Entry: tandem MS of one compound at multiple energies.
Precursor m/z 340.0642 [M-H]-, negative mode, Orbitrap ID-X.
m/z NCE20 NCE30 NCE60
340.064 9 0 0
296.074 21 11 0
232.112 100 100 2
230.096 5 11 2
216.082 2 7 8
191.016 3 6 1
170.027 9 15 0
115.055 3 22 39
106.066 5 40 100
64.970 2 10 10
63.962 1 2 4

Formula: C18H15NO4S
Smiles: CN(c1ccccc1C(=O)O)S(=O)(=O)c1cccc2ccccc12
